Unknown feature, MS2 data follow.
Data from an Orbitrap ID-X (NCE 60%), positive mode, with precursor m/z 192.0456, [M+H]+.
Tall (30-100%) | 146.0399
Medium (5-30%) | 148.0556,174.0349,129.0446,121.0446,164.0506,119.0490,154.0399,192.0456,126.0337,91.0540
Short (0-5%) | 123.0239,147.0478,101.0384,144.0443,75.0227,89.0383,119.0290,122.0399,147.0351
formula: C10H6FNO2
smiles: n1ccc2c(F)ccc(C(=O)O)c2c1
